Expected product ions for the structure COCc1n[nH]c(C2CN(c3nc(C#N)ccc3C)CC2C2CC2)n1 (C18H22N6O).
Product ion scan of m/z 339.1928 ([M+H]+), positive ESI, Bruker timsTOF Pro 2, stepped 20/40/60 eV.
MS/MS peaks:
(117.047,128) <C7H5N2+>
(146.072,191) <C8H8N3+>
(162.103,225) <C9H12N3+>
(184.088,229) <C11H10N3+>
(226.135,252) <C14H16N3+>
(279.161,123)
(307.167,311) <C17H19N6+>
(339.193,1000) <C18H23N6O+>
Ion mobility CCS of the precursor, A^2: 178.5
